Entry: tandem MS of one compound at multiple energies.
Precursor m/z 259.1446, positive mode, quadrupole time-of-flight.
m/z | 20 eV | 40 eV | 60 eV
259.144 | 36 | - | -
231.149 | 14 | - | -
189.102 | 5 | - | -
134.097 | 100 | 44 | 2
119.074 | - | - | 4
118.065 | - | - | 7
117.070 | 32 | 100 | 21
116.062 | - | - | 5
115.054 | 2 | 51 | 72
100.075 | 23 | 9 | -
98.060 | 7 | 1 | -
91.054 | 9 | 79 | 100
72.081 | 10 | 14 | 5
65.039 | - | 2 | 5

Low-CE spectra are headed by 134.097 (C9H12N+); high-CE spectra are headed by 91.054 (C7H7+).
adduct: [M+H-NH3]+
fragments: 231.149 C14H19N2O+; 134.097 C9H12N+; 117.070 C9H9+; 115.054 C9H7+; 100.075 C5H10NO+; 91.054 C7H7+; 72.081 C4H10N+
formula: C15H21N3O2
smiles: CC(C)(CNC(=O)NC1CC1c1ccccc1)C(N)=O
